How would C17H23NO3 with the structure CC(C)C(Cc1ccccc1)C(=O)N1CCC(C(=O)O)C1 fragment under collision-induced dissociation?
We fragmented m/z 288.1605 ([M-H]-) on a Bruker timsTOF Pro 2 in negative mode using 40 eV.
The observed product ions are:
190.1230 100 C12H16NO-
244.1719 50 C16H22NO-
148.0775 27 C9H10NO-
173.0978 24 C12H13O-
114.0540 13
215.1456 8 C15H19O-
158.0611 8 C10H8NO-
112.0754 6 C6H10NO-
